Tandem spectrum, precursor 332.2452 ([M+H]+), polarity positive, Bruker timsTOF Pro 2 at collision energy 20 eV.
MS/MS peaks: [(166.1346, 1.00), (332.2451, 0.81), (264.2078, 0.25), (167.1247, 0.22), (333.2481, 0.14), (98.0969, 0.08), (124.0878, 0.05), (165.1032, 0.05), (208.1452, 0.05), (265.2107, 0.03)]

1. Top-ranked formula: C18H29N5O
2. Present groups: secondary amine, pyrazole
3. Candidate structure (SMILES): CC(C)C(Cn1cccn1)NCC1CCCOC1c1ccnn1C
